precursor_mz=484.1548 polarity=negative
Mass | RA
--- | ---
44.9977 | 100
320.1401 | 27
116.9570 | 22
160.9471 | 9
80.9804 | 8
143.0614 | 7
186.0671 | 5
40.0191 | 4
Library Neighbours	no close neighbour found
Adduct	[M+HCOO]-
Neutral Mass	439.1566
Formula	C23H25N3O4S
Fragments	320.1401 C19H18N3O2-, 186.0671 C10H8N3O-, 143.0614 C9H7N2-
Smiles	C(=O)(NCCc1ccc(OC)cc1)c1cc(-c2ccccc2)n(C2CCS(=O)(=O)C2)n1
Instrument	Orbitrap ID-X, MSn scans merged into one pseudo-MS2
Collision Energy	merged NCE 15/20/40/60
